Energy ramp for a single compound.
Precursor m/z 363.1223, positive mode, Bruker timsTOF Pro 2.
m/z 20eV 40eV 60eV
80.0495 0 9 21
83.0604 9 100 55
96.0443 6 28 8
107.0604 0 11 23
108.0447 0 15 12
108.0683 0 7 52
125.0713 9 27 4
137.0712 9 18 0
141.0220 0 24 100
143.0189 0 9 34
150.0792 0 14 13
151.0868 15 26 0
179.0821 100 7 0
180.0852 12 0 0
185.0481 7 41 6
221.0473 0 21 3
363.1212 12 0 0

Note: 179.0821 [C9H11N2O2+] is the top peak at low CE, replaced by 141.0220 [C6H6ClN2+] once the energy is high.
1. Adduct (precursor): [M+H]+
2. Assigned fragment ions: 221.0473 C11H10ClN2O+, 185.0481 C8H10ClN2O+, 179.0821 C9H11N2O2+, 151.0868 C8H11N2O+, 141.0220 C6H6ClN2+, 137.0712 C7H9N2O+, 125.0713 C6H9N2O+, 108.0683 C6H8N2+
3. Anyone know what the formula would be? C17H19ClN4O3
4. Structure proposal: CC(=O)Nc1ccc(NC(=O)CCCc2nc(C3CC3)no2)cc1Cl
5. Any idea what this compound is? N-(3-chloro-4-acetamidophenyl)-4-(3-cyclopropyl-1,2,4-oxadiazol-5-yl)butanamide
